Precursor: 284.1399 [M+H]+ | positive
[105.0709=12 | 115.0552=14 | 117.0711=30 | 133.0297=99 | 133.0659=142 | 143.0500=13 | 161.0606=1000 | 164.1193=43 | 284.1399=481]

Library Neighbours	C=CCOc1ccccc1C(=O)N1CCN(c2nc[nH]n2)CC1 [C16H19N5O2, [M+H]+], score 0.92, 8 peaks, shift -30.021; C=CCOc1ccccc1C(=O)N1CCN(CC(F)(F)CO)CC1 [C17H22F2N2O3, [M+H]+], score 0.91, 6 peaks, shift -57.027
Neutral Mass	283.1321
Formula	C16H17N3O2
Name	1-[1-(2-cyclopropoxybenzoyl)azetidin-3-yl]-1H-imidazole
Smiles	O=C(c1ccccc1OC1CC1)N1CC(n2ccnc2)C1
Instrument	Bruker timsTOF Pro 2
Collision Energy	20 eV
Ccs	166.6
